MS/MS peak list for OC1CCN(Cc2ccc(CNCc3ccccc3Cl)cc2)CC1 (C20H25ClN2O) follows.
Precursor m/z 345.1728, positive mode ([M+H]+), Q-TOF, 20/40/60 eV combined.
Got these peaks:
strong (>30%): 345.1737 244.0894 125.0157
medium (5-30%): 204.1390 105.0703
weak (<5%): 152.0267 139.0315 119.0730 99.0003 89.0390
